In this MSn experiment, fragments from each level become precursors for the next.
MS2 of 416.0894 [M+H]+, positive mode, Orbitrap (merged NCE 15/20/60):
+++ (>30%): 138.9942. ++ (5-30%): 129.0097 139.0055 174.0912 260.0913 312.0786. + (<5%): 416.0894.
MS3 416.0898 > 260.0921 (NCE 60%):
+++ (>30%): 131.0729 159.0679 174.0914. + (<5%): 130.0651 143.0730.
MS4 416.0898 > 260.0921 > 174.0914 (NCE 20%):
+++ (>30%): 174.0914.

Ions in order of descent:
C21H19ClNO6+ -(C7H5ClO2)-> C14H14NO4+ -(C3H2O3)-> C11H12NO+
- Suggest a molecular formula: C21H18ClNO6
- Chemical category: Indoles and derivatives / Benzoylindoles
- Identify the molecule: acemetacin
- Proposed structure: COc1ccc2c(c1)c(CC(=O)OCC(=O)O)c(C)n2C(=O)c1ccc(Cl)cc1
